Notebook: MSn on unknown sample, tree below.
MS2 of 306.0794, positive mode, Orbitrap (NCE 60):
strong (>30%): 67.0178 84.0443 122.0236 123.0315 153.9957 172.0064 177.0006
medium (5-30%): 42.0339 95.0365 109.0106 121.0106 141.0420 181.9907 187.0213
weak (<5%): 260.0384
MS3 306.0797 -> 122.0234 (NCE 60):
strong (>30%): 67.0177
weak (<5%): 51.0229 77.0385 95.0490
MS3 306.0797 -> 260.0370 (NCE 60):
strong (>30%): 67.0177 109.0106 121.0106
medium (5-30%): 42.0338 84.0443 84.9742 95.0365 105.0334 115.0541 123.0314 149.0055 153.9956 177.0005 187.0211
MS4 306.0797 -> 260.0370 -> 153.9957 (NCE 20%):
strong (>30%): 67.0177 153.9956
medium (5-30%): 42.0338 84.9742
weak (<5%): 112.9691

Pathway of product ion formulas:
C15H16NO4S+ -(C9H12O2S)-> C6H4NO2+
C15H16NO4S+ -(C2H6O)-> C13H10NO3S+ -(C7H6O)-> C6H4NO2S+
Determine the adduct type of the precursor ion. [M+H]+
What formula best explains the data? C15H15NO4S
Identify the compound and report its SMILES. CCOC(=O)c1c(C)[nH]c(=O)c(Sc2ccccc2)c1O
